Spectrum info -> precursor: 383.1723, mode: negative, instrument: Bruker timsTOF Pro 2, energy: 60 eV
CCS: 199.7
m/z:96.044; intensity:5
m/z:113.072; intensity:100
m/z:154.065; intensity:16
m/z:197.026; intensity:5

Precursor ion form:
[M+HCOO]-
Possible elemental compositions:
C19H22N4O2 (-0.5 ppm), C12H22N10S (-2.6 ppm), C14H22F4N4O (+3.3 ppm), C13H28Cl2N6 (-3.4 ppm), C12H19FN10O (+4.0 ppm); 36 CHNOPSFCl formulas within 10 ppm
Anyone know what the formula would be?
C19H22N4O2
Write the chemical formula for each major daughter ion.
154.065 C11H8N-; 113.072 C5H9N2O-; 96.044 C5H6NO-
Going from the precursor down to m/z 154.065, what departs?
C9H15N3O4
What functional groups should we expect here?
lactam; urea; benzene ring; pyridine
Canonical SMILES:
CC(NC(=O)N1CCNC(=O)CC1)c1ccc(-c2cccnc2)cc1
